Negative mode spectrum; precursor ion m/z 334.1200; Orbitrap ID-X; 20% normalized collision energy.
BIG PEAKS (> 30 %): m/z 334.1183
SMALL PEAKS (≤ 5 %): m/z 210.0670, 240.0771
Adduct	[M-H]-
Candidate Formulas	C12H22F4NO3P (-0.2 ppm), C19H17N3O3 (+0.9 ppm), C12H23ClN5O2P (-1.5 ppm), C16H18FN3O4 (-2.6 ppm), C9H24ClFN5O3P (-4.9 ppm); 30 CHNOPSFCl formulas within 5 ppm
Formula	C19H17N3O3
Fragments	240.0771 C13H10N3O2-
Groups	alcohol, benzene ring, furan, pyrimidine
Smiles	Cc1ccc(CNc2ncnc3ccc(-c4ccc(CO)o4)cc23)o1
